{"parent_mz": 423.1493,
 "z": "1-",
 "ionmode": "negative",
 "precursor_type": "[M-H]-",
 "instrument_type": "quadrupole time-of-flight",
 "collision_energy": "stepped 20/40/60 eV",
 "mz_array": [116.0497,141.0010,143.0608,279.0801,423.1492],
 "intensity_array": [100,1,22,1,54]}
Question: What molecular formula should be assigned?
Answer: C22H24N4O3S
Question: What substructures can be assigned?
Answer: amide, sulfonamide, benzene ring, piperidine, pyrazole
Question: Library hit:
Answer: N-{[1-(benzenesulfonyl)piperidin-4-yl]methyl}-1-phenyl-1H-pyrazole-5-carboxamide
Question: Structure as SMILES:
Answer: O=C(NCC1CCN(S(=O)(=O)c2ccccc2)CC1)c1ccnn1-c1ccccc1
